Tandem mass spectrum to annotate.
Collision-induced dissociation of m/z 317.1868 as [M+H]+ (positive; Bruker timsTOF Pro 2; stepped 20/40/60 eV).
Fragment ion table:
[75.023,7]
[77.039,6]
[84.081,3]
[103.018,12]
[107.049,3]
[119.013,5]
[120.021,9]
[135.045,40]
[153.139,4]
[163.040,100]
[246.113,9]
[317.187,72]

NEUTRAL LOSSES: C4H9N (pyrrolidine) to 246.113
FORMULA: C18H24N2O3
SMILES: COC(=O)c1cccc(C(=O)N2CCC(N3CCCC3)CC2)c1
NAME: methyl 3-[4-(pyrrolidin-1-yl)piperidine-1-carbonyl]benzoate
